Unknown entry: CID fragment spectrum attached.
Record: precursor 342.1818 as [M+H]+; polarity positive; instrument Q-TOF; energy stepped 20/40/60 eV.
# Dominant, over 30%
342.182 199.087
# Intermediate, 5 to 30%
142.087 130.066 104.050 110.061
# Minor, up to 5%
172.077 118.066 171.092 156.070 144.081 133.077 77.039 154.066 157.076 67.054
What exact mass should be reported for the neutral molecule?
341.1739
Precursor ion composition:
C19H24N3O3+
What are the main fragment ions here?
199.087 C12H11N2O+, 171.092 C11H11N2+, 142.087 C7H12NO2+, 110.061 C6H8NO+, 104.050 C7H6N+
Composition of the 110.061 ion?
C6H8NO+
Seeing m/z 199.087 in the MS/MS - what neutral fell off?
C7H13NO2
What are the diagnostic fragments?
77.039 = phenyl
Suggest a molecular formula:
C19H23N3O3
Unsaturation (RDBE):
10
Anyone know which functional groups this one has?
ester; amide; methoxy; benzene ring; piperidine; pyrazole
Compound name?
methyl 1-(3,5-dimethyl-1-phenyl-1H-pyrazole-4-carbonyl)piperidine-4-carboxylate
Structure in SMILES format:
COC(=O)C1CCN(C(=O)c2c(C)nn(-c3ccccc3)c2C)CC1
